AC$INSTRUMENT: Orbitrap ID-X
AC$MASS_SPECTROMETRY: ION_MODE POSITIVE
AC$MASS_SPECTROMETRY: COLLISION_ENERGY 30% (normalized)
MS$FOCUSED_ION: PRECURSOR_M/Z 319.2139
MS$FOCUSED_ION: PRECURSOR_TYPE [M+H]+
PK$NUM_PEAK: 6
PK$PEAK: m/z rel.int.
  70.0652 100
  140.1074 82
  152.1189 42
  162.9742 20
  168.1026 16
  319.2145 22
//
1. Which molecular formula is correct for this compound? C17H26N4O2
2. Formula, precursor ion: C17H27N4O2+
3. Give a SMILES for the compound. CCCC(=O)N1CCCC1C(=O)N1CCC(c2nccn2C)C1
